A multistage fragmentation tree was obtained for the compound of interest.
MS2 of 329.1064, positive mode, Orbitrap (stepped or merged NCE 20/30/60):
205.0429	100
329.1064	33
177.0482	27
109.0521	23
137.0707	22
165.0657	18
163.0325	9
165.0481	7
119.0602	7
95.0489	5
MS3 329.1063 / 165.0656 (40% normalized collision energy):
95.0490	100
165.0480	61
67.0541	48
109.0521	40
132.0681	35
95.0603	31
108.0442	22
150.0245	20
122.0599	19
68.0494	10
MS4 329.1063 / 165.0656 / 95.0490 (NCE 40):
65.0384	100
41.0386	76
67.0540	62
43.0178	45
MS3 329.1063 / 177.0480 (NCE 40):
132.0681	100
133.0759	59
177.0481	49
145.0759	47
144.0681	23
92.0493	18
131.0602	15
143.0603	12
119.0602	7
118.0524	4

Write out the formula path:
C16H17N4O2S+, minus C8H8N2S gives C8H9N2O2+
C16H17N4O2S+, minus C7H8N2O2 gives C9H9N2S+
Which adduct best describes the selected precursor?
[M+H]+
Identify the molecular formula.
C16H16N4O2S
Please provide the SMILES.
N(=Cc1ccc(C)o1)NC(=O)CSc1nc2ccccc2n1C
What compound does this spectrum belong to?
2-[(1-methyl-1H-benzimidazol-2-yl)sulfanyl]-N'-[(5-methyl-2-furyl)methylene]acetohydrazide
